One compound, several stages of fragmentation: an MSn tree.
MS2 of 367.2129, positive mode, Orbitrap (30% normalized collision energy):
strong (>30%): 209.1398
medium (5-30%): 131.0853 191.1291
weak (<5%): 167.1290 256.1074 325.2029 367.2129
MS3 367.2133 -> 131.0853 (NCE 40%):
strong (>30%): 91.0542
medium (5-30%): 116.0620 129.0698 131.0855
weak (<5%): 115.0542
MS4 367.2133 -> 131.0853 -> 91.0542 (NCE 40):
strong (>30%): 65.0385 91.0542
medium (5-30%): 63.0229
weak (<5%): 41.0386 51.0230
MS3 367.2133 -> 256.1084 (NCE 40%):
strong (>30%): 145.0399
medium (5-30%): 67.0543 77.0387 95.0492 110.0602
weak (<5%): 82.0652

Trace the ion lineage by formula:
C21H27N4O2+ -(C11H16N4O2)-> C10H11+ -(C3H4)-> C7H7+
C21H27N4O2+ -(C7H13N)-> C14H14N3O2+
Adduct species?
[M+H]+
Candidate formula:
C21H26N4O2
Structure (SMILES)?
CC(=O)Nc1cn[nH]c1C1CCCN(C(=O)C2CCCc3ccccc32)C1
Name:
N-{3-[1-(1,2,3,4-tetrahydronaphthalene-1-carbonyl)piperidin-3-yl]-1H-pyrazol-4-yl}acetamide
